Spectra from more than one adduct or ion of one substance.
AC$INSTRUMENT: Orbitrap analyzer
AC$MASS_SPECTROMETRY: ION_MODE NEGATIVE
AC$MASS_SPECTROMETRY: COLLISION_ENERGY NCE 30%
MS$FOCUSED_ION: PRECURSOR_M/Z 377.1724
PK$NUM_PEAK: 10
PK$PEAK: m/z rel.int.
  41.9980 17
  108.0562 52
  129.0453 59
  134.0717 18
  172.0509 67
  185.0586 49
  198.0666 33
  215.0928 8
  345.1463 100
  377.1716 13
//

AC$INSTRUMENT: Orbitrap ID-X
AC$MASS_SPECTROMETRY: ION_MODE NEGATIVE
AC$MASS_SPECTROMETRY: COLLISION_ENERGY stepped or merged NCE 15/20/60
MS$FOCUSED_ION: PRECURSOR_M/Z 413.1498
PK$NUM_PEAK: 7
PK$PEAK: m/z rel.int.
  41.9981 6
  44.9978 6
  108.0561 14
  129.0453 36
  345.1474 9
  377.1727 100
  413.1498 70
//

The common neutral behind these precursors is 378.1797 from 377.1724 as [M-H]-; 378.1804 from 413.1498 as [M+Cl]-.
Formula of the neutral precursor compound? C20H22N6O2. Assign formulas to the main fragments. from the [M-H]- precursor, 345.1463 C19H17N6O-; 198.0666 C11H8N3O-; 172.0509 C9H6N3O-; 129.0453 C8H5N2-; 108.0562 C5H6N3-. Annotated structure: COC1CC(CNC(=O)c2cnc3cnccc3c2)N(c2cc(C)ncn2)C1.
